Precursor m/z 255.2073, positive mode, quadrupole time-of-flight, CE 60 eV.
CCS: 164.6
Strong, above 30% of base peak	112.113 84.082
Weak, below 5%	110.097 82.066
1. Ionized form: [M+H]+
2. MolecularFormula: C14H26N2O2
3. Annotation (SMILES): CCOC1CC(NC(=O)C2CCCCN2CC)C1
